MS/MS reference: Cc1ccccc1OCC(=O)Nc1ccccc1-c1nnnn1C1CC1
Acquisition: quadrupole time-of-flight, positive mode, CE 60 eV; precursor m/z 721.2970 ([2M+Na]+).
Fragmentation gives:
169.0381 3
182.0471 3 <C9H4N5+>
265.0984 3
289.0947 47
329.1270 13
372.1432 100 <C19H19N5NaO2+>
CCS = 264.7
